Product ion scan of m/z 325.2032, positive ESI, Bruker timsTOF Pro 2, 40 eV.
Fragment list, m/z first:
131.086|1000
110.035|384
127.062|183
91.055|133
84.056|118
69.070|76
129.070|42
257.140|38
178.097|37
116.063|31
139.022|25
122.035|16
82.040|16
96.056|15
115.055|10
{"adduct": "[M+H]+", "neutral_mass": "324.1950", "candidate_formulas": "C11H26ClFN8 (+1.9 ppm), C19H24N4O (+2.8 ppm), C18H29ClN2O (-2.8 ppm), C14H24F4N4 (+6.8 ppm); 23 CHNOPSFCl formulas within 10 ppm", "formula": "C19H24N4O", "fragments": "131.086 C10H11+, 127.062 C4H7N4O+, 110.035 C4H4N3O+, 91.055 C7H7+, 84.056 C3H6N3+", "name": "3-[1-(1-cyclopropylethyl)-1H-pyrazol-4-yl]-1-(1,2,3,4-tetrahydronaphthalen-2-yl)urea", "smiles": "CC(C1CC1)n1cc(NC(=O)NC2CCc3ccccc3C2)cn1"}
